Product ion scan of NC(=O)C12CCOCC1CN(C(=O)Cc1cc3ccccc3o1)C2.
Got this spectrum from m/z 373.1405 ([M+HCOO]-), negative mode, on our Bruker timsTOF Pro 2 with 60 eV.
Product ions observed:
96.082|0.08
98.039|0.03
98.062|0.18
101.040|0.07
108.046|0.09
111.034|0.04
126.054|0.44
129.034|1.00
131.049|0.15
157.030|0.64
169.099|0.67
195.079|0.02
